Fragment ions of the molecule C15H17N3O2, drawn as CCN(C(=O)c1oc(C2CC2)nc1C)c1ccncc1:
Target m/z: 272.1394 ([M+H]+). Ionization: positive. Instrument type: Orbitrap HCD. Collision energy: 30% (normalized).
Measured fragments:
94.065 ... 8; 122.060 ... 59; 149.071 ... 43; 177.102 ... 100
